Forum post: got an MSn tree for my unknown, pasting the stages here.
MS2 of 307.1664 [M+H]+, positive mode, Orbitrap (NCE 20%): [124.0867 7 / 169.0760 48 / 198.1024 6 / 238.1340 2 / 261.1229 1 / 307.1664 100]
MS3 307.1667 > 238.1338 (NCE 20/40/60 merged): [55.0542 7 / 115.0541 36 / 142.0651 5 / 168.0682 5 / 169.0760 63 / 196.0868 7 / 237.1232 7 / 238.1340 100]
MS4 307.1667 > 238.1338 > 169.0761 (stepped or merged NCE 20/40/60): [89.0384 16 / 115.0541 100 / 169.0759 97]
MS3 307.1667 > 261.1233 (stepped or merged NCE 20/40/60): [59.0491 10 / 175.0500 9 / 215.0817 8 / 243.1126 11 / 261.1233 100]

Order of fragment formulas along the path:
C17H19N6+ -(C2H3N3)-> C15H16N3+ -(C4H7N)-> C11H9N2+
FORMULA	C17H18N6
SMILES	c1ncc(-c2ccc(CN3CC(Cn4cncn4)C3)cc2)cn1
